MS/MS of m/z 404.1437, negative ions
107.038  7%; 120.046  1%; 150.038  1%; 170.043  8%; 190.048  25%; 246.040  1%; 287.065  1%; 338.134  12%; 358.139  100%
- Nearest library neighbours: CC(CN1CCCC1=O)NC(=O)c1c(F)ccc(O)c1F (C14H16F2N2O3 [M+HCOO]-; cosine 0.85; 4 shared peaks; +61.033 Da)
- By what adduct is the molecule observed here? [M+HCOO]-
- What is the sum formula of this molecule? C16H20F3N3O3
- What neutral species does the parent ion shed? CH2O2 (formic acid from the adduct) to 358.139
- What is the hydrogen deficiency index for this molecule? 7
- Putative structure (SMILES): O=C(CNc1cccc(OCC(F)(F)F)c1)NCC(=O)N1CCCC1
- MS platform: Bruker timsTOF Pro 2
- Energy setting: stepped 20/40/60 eV
- CCS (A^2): 183.7
